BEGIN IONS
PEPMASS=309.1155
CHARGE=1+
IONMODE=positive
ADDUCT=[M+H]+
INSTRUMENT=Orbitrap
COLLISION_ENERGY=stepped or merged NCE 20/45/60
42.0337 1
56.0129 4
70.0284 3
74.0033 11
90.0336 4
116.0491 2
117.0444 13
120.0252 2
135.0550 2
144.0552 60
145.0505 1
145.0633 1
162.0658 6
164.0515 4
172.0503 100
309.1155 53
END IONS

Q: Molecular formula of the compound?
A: C14H14F2N4O2
Q: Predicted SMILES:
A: O=C(c1ccc(-c2ncn[nH]2)cc1)N1CCOC(C(F)F)C1
